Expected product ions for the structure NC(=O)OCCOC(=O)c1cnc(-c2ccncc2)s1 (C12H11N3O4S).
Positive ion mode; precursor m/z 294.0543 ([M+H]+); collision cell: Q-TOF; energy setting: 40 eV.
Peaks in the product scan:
Big peaks (over 30%) | 207.023 [C9H7N2O2S+] 163.033 [C8H7N2S+]
Mid-size peaks (5 to 30%) | 209.021 151.033 88.040 [C3H6NO2+]
Small peaks (up to 5%) | 124.022 105.045
Collision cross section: 169.7
